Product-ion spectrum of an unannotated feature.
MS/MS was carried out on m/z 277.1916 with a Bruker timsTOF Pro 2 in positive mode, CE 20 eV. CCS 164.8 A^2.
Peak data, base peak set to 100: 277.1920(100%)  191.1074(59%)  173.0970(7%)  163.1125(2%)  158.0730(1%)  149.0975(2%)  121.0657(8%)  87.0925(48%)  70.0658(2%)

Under [M+H]+, neutral M equals 277.1916 - 1.0073 = 276.1843 Da.
7 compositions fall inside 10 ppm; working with C16H24N2O2 (+2.0 ppm; RDBE 6).
My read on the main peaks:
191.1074 C12H15O2+, loss of C4H10N2
173.0970 C12H13O+, loss of C4H12N2O
121.0657 C8H9O+, loss of C8H16N2O
87.0925 C4H11N2+, loss of C12H14O2
Parts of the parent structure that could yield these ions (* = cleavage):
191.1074 *C(=O)CC(C)Cc1ccccc1OC
121.0657 *Cc1ccccc1OC
87.0925 *N1CCC(N)C1
Conclusion: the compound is C1CC(N)CN1C(=O)CC(C)Cc1ccccc1OC, formula C16H24N2O2.
